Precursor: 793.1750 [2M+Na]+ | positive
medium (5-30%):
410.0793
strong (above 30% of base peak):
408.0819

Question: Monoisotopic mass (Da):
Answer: 385.0919
Question: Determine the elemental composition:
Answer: C19H19N3O2S2
Question: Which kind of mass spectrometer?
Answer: Bruker timsTOF Pro 2
Question: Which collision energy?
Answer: 20/40/60 eV combined
Question: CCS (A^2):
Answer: 270.4
